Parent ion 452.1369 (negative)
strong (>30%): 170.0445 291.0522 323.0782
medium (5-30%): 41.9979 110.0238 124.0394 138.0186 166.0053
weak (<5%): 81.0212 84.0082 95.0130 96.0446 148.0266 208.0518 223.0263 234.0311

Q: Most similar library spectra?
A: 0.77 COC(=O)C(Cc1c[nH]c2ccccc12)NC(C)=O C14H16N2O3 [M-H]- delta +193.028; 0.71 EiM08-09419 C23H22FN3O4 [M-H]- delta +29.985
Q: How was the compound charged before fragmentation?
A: [M-H]-
Q: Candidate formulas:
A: C17H29ClN3O7P (+2.2 ppm), C24H24ClN3O4 (-3.0 ppm), C19H27Cl2F6N (+3.8 ppm); 124 CHNOPSFCl formulas within 5 ppm
Q: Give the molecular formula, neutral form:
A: C24H24ClN3O4
Q: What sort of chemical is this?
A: Hybrid peptides
Q: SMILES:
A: c1cccc2c(CC(NC(=O)C3CC(=O)N(Cc4ccc(Cl)cc4)C3)C(=O)OC)c[nH]c12
Q: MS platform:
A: Orbitrap ID-X
Q: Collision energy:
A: stepped or merged NCE 20/30/60
